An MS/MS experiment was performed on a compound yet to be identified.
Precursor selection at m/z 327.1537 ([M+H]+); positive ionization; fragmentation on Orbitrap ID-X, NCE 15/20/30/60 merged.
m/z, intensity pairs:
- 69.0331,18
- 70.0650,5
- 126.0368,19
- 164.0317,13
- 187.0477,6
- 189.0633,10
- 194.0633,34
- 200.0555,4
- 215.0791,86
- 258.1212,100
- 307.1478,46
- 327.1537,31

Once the [M+H]+ adduct is accounted for, M = 327.1537 - 1.0073 = 326.1464 Da.
How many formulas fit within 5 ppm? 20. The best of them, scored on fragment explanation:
C14H17F3N6 -0.8 ppm, 76%
C9H23N6O5P -1.0 ppm, 66%
C10H23ClN6O4 -1.6 ppm, 64%
C13H24F2N2O3S -3.5 ppm, 73%
C15H22N2O6 -4.2 ppm, 71%
Coverage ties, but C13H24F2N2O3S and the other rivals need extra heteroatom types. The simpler C14H17F3N6 is right (-0.8 ppm; RDBE 8).
Given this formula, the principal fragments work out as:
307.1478 C14H17F2N6+, loss of hydrogen fluoride (FH)
258.1212 C12H15F3N3+, loss of C2H3N3
215.0791 C10H10F3N2+, loss of C4H8N4
189.0633 C8H8F3N2+, loss of C6H10N4
187.0477 C8H6F3N2+, loss of C6H12N4
The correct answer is 1-[2-(1H-1,2,3-triazol-1-yl)ethyl]-4-[5-(trifluoromethyl)pyridin-2-yl]piperazine, C14H17F3N6, SMILES FC(F)(F)c1ccc(N2CCN(CCn3ccnn3)CC2)nc1.
